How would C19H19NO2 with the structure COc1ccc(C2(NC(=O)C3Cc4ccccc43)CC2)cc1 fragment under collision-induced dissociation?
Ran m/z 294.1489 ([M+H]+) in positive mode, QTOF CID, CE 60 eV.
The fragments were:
103.055:100 <C8H7+>; 77.039:61 <C6H5+>; 91.055:50 <C7H7+>; 115.055:38 <C9H7+>; 131.050:22 <C9H7O+>; 134.060:20 <C8H8NO+>; 94.042:17 <C6H6O+>; 120.081:15 <C8H10N+>;
132.057:12 <C9H8O+>; 116.062:9 <C9H8+>; 109.066:9 <C7H9O+>; 164.107:8 <C10H14NO+>; 106.065:8 <C7H8N+>; 149.084:8 <C9H11NO+>; 107.050:8 <C7H7O+>; 121.065:6 <C8H9O+>
